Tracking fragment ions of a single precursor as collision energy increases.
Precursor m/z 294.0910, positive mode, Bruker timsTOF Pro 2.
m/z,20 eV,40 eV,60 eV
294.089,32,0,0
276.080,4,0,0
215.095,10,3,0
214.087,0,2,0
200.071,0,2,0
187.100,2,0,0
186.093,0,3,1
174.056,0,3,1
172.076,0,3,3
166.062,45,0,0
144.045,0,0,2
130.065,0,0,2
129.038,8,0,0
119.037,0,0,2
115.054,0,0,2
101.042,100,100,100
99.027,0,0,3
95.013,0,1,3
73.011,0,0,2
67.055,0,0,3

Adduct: [M+H]+
Fragments: 166.062 C7H8N3O2+, 101.042 C5H9S+
Formula: C13H15N3O3S
Smiles: O=C(NCc1noc(-c2ccco2)n1)C1CCCSC1
